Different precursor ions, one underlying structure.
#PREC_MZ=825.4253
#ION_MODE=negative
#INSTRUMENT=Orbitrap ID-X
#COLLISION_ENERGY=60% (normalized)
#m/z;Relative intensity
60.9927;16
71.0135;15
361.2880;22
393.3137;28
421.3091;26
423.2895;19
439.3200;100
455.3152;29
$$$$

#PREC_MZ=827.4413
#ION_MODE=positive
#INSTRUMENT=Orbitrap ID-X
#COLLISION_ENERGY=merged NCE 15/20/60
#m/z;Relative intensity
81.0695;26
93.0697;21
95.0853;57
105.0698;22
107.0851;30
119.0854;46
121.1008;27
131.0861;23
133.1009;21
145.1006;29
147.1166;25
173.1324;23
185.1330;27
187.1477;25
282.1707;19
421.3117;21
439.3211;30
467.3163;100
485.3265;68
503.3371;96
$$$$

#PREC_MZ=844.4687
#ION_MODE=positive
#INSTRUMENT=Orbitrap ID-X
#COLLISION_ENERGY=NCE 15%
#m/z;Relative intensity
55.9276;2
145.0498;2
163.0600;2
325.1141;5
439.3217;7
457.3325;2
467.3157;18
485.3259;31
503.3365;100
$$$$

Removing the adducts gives 826.4326 from 825.4253 as [M-H]-; 826.4340 from 827.4413 as [M+H]+; 826.4349 from 844.4687 as [M+NH4]+.
Formula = C42H66O16
Fragments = from the [M-H]- precursor, 455.3152 C29H43O4-; 439.3200 C29H43O3-; 423.2895 C28H39O3-; 421.3091 C29H41O2-; 393.3137 C28H41O-
Smiles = CC1(C)CCC2(C(=O)OC3OC(COC4OC(CO)C(O)C(O)C4O)C(O)C(O)C3O)CCC3(C)C(=CCC4C5(C)CCC(O)C(C)(C(=O)O)C5CCC43C)C2C1O
